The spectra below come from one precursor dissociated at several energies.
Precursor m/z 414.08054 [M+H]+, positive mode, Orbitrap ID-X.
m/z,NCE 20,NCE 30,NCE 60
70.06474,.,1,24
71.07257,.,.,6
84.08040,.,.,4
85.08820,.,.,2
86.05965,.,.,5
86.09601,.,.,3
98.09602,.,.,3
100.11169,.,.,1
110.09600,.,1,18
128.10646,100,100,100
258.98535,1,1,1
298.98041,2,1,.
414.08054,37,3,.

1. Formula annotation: C18H21Cl2N3O2S
2. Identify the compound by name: N-[5-[(2,4-dichlorophenyl)methyl]-1,3-thiazol-2-yl]-2-(2,6-dimethylmorpholin-4-yl)acetamide
3. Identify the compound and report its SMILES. CC1CN(CC(=O)Nc2ncc(Cc3ccc(Cl)cc3Cl)s2)CC(C)O1
